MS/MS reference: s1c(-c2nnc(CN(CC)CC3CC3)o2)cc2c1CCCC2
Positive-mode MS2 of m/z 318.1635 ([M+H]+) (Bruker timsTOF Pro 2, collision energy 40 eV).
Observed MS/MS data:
112.113;100 (C7H14N+)
84.081;6 (C5H10N+)
165.038;5
207.060;4 (C10H11N2OS+)
Ion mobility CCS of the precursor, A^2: 186.1
